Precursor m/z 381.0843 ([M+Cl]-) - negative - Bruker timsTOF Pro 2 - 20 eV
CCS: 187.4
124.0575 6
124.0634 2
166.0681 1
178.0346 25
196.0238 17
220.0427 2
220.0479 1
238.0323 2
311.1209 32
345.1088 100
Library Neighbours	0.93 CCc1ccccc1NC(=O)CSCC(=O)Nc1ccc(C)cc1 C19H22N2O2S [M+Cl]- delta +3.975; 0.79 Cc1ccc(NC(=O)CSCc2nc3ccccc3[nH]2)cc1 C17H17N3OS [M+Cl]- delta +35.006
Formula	C18H19FN2O2S
Precursor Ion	C18H19ClFN2O2S-
Fragments	345.1088 C18H18FN2O2S-; 196.0238 C9H7FNOS-; 124.0575 C7H7FN-
Name	2-({[(5-fluoro-2-methylphenyl)carbamoyl]methyl}sulfanyl)-N-(4-methylphenyl)acetamide
Smiles	Cc1ccc(NC(=O)CSCC(=O)Nc2cc(F)ccc2C)cc1
